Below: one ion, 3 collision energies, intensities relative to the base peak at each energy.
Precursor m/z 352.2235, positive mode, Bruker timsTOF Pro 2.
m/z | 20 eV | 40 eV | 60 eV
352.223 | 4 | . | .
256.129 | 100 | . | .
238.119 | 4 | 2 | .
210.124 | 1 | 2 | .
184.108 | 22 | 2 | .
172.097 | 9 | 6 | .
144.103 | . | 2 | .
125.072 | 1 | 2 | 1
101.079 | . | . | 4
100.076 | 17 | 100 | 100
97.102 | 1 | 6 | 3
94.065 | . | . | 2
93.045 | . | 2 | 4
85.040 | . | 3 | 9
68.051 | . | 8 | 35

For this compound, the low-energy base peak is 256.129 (C11H18N3O4+) and the high-energy base peak is 100.076 (C5H10NO+).
By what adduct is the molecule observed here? [M+H]+
What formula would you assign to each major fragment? 256.129 C11H18N3O4+; 184.108 C8H14N3O2+; 100.076 C5H10NO+; 68.051 C4H6N+
Anyone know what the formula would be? C18H29N3O4
Identify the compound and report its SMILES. COC1CC(c2nnc(C)o2)N(C(=O)C(C)OC2CCCC(C)C2)C1
